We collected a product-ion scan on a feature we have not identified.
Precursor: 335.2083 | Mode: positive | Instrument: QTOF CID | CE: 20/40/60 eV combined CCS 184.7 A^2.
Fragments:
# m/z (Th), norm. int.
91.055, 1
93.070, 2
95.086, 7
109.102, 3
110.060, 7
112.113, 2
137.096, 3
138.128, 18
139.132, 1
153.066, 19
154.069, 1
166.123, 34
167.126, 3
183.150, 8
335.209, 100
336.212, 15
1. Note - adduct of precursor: [M+H]+
2. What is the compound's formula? C17H26N4O3
3. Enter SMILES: CCn1cc(CNC(=O)C2CNCC23CCCCC3)c(=O)[nH]c1=O
4. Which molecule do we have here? N-[(1-ethyl-2,4-dioxo-1,2,3,4-tetrahydropyrimidin-5-yl)methyl]-2-azaspiro[4.5]decane-4-carboxamide
